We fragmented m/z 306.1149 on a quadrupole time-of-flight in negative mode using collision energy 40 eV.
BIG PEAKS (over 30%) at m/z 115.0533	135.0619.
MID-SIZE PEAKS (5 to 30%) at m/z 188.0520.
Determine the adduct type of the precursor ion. [M-H]-. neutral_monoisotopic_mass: 307.1220. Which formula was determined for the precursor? C16H17FNO4-. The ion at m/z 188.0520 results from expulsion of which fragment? C5H10O3. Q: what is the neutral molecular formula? C16H18FNO4. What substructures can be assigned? carboxylic acid, amide, benzene ring, morpholine, aryl fluoride. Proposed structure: c1(C2(C(=O)N3CCOC(CC(=O)O)C3)CC2)cccc(F)c1.
